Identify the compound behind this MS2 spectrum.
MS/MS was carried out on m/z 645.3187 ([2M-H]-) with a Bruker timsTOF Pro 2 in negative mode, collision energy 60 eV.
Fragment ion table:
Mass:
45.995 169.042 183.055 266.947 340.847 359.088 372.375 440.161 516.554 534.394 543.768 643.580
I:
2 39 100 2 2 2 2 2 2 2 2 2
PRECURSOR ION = C38H41N6O4-
FRAGMENTS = 183.055 C11H7N2O-; 169.042 C10H5N2O-
FORMULA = C19H21N3O2
GROUPS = amide; nitrile; benzene ring; pyridine
SMILES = CC1CCC(NC(=O)Cn2cc(C#N)c(=O)c3ccccc32)CC1
